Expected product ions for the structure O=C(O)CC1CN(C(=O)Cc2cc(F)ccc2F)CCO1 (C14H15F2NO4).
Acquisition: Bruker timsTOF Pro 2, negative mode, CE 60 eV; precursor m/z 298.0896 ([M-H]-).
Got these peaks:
85.0081  11% / 87.0243  9% / 105.0149  12% / 107.0304  57% / 113.0033  42% / 127.0365  60% / 133.0097  40% / 153.0162  100%
